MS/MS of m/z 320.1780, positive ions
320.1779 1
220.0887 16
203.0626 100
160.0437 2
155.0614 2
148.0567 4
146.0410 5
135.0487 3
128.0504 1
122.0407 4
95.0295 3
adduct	[M+H]+
formula	C17H22FN3O2
fragments	220.0887 C11H11FN3O+, 203.0626 C11H8FN2O+, 146.0410 C9H5FN+, 95.0295 C6H4F+
rdbe	8
smiles	CCCC(C)(CO)NC(=O)c1nn(-c2ccc(F)cc2)cc1C
instrument	Bruker timsTOF Pro 2
collision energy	stepped 20/40/60 eV
